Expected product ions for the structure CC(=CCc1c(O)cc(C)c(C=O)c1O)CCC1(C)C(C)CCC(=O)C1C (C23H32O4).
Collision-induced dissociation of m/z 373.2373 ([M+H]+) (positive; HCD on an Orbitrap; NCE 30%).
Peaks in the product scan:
mass=121.1011;height=4 "C9H13+" | mass=135.1168;height=3 "C10H15+" | mass=137.0597;height=12 "C8H9O2+" | mass=165.0548;height=100 "C9H9O3+" | mass=177.1642;height=5 "C13H21+" | mass=191.1796;height=3 "C14H23+" | mass=205.0864;height=3 "C12H13O3+" | mass=221.1906;height=3 "C15H25O+"
